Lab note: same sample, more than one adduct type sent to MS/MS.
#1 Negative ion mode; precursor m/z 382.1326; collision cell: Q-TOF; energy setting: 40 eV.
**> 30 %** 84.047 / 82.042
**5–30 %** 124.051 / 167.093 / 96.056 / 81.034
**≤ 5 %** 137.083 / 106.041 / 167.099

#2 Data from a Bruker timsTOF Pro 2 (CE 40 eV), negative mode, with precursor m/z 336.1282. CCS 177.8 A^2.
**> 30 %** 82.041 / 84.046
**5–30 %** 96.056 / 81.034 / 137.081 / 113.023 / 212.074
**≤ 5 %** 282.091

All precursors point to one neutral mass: 337.1344 from 382.1326 as [M+HCOO]-; 337.1355 from 336.1282 as [M-H]-.
formula: C15H17F2N5O2
fragments: from the [M-H]- precursor, 96.056 C4H6N3-; 84.046 C4H6NO-; 82.041 C3H4N3-
smiles: Cn1cnnc1C1CN(C(=O)NCc2ccc(F)c(F)c2)CCO1
